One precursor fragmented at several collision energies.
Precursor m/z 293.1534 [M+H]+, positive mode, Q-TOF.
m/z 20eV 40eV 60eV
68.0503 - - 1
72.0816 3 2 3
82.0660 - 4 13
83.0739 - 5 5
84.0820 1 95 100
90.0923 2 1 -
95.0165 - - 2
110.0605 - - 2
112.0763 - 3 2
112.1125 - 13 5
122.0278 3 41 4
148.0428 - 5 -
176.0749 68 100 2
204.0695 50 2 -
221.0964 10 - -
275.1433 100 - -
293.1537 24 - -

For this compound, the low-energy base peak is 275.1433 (C12H23N2O3S+) and the high-energy base peak is 84.0820 (C5H10N+).
FRAGMENTS	275.1433 C12H23N2O3S+; 204.0695 C8H14NO3S+; 176.0749 C7H14NO2S+; 122.0278 C3H8NO2S+; 112.1125 C7H14N+; 84.0820 C5H10N+; 82.0660 C5H8N+
FORMULA	C12H24N2O4S
SMILES	CCC(O)CNC(=O)C1CCCN(S(=O)(=O)CC)C1
